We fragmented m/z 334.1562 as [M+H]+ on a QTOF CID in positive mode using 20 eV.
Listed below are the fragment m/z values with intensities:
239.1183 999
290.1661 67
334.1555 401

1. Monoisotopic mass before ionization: 333.1477
2. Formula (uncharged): C20H19N3O2
3. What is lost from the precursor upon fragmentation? CO2 (carbon dioxide) to 290.1661
4. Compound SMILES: O=C(Oc1cccnc1)c1nn(-c2ccccc2)c2c1CCCCC2
